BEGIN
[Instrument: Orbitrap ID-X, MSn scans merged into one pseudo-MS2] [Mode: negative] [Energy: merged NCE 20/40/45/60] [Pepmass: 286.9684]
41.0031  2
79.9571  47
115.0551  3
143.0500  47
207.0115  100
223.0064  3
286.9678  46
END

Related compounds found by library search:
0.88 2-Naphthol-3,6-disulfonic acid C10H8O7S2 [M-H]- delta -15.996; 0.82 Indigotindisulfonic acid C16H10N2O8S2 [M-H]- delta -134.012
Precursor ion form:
[M-H]-
From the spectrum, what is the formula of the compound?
C10H8O6S2
Formula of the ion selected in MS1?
C10H7O6S2-
Proposed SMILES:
c1cc(S(=O)(=O)O)c2cccc(S(=O)(=O)O)c2c1
Identity:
1,5-NAPHTHALENEDISULFONIC ACID
